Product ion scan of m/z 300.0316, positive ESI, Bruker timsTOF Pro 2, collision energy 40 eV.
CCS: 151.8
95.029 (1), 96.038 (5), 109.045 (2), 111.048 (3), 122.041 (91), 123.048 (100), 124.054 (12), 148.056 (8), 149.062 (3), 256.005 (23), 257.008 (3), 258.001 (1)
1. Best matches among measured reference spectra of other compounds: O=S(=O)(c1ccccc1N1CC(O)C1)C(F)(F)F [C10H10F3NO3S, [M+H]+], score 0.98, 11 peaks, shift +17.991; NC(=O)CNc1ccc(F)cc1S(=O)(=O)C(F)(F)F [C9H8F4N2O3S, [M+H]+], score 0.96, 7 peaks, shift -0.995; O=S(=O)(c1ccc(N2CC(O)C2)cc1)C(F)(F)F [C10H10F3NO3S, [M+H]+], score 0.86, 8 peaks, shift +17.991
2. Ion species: [M+H]+
3. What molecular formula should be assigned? C10H9F4NO3S
4. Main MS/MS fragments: 256.005 C8H6F4NO2S+, 123.048 C7H6FN+
5. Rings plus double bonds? 5
6. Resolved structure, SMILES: O=S(=O)(c1cc(F)ccc1N1CC(O)C1)C(F)(F)F
7. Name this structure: 1-(4-fluoro-2-trifluoromethanesulfonylphenyl)azetidin-3-ol
